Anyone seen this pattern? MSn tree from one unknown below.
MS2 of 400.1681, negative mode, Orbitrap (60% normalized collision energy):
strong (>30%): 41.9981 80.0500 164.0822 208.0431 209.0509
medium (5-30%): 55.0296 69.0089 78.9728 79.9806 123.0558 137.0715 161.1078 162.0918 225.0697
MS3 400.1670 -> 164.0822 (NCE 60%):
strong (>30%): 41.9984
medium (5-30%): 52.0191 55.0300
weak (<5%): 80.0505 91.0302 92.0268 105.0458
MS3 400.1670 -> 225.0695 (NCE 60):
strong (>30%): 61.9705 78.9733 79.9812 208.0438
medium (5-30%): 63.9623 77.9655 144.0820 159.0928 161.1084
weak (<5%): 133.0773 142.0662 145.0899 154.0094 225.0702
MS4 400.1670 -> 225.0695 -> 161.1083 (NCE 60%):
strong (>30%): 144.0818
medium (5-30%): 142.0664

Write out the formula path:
C21H26N3O3S- -(C11H13NO)-> C10H13N2O2S- -(O2S)-> C10H13N2-
ADDUCT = [M-H]-
FORMULA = C21H27N3O3S
SMILES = CN(C)C(=O)c1cccc(CCNC2CCCc3ccc(S(N)(=O)=O)cc32)c1
